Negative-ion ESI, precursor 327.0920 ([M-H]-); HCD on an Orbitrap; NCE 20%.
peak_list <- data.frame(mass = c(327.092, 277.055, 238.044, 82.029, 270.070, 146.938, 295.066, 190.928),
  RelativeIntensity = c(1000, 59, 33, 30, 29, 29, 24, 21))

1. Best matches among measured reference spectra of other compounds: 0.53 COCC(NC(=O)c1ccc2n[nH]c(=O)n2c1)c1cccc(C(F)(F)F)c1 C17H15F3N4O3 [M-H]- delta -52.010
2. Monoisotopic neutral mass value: 328.0994
3. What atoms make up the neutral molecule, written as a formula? C16H16N4O2S
4. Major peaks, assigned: 277.055 C15H9N4S-
5. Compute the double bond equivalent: 11
6. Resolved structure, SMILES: COc1ncccc1CN(C)C(=O)c1cc(-c2cccs2)[nH]n1
7. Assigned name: N-[(2-METHOXYPYRIDIN-3-YL)METHYL]-N-METHYL-3-(THIOPHEN-2-YL)-1H-PYRAZOLE-5-CARBOXAMIDE
